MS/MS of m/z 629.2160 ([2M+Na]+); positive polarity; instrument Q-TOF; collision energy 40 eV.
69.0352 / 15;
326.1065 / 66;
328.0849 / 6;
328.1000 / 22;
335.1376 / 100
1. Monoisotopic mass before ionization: 303.1138
2. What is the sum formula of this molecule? C16H18ClN3O
3. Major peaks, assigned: 69.0352 C4H5O+
4. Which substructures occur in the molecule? amide, benzene ring, pyrazole, aryl chloride
5. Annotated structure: CCc1nn(C)cc1C(=O)NC1CC1c1ccc(Cl)cc1
6. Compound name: N-[(1R,2S)-2-(4-chlorophenyl)cyclopropyl]-3-ethyl-1-methyl-1H-pyrazole-4-carboxamide
